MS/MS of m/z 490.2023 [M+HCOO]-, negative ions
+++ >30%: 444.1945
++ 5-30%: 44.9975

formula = C23H31N3O4S
rdbe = 10
smiles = CC(C)C(=O)Nc1ccc(S(=O)(=O)NCCCN2CCOC(c3ccccc3)C2)cc1
instrument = Orbitrap ID-X
collision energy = NCE 15
